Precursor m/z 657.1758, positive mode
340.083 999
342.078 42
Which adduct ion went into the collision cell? [2M+Na]+
So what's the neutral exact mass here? 317.0931
Candidate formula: C16H16ClN3O2
Precursor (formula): C32H32Cl2N6NaO4+
MS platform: Bruker timsTOF Pro 2
Collision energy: stepped 20/40/60 eV
CCS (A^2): 248.3
